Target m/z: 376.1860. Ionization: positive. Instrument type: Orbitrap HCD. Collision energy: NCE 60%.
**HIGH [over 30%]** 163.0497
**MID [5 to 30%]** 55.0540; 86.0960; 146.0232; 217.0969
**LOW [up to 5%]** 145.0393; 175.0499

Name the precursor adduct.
[M+H]+
Neutral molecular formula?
C19H25N3O5
Fragment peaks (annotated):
217.0969 C12H13N2O2+; 163.0497 C8H7N2O2+; 146.0232 C8H4NO2+; 86.0960 C5H12N+; 55.0540 C4H7+
Assigned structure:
CC(C)CC(NC(=O)C(C(C)C)n1c(=O)[nH]c2ccccc2c1=O)C(=O)O
Give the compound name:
EiM07-17670
